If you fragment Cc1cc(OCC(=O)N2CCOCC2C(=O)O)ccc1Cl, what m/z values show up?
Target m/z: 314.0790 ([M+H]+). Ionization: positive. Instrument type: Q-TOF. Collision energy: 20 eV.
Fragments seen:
86.0606 5 C4H8NO+
98.0603 3 C5H8NO+
116.0710 6 C5H10NO2+
127.0634 9 C6H9NO2+
132.0658 3 C5H10NO3+
144.0662 26 C6H10NO3+
155.0262 27 C8H8ClO+
240.0791 7 C12H15ClNO2+
268.0739 100 C13H15ClNO3+
296.0686 3 C14H15ClNO4+
314.0800 23 C14H17ClNO5+
Ion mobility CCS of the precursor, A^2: 173.5
